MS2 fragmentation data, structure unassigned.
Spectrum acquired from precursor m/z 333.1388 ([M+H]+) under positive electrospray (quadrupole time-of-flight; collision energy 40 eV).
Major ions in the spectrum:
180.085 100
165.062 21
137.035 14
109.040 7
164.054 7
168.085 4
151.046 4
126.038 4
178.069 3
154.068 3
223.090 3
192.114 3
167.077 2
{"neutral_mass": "332.1307", "precursor_ion": "C16H21N4O2S+", "formula": "C16H20N4O2S", "rdbe": "9", "smiles": "CCc1csc(C2CCCN(C(=O)c3ccc(OC)nn3)C2)n1"}
